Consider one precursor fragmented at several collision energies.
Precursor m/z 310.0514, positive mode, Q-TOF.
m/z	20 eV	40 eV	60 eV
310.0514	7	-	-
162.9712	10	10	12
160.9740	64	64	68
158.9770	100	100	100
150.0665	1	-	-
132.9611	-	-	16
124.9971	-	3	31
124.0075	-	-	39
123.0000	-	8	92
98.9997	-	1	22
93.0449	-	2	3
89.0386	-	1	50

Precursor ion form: [M+H]+
Note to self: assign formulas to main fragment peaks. 158.9770 C7H5Cl2+, 124.0075 C7H5Cl+, 123.0000 C7H4Cl+, 89.0386 C7H5+
Based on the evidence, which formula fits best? C14H13Cl2N3O
In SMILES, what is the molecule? Cc1cnc(C(=O)N(C)Cc2cccc(Cl)c2Cl)cn1
